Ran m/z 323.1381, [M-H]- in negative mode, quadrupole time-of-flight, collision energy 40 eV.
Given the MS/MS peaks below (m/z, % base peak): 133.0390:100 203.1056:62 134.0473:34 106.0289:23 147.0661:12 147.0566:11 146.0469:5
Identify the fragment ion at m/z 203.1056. C9H11N6-
Deduce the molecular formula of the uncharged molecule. C15H16N8O
Compute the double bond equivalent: 12
Identify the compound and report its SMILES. O=C(Nc1cccnc1)N1CCN(c2cncc3ncnn23)CC1
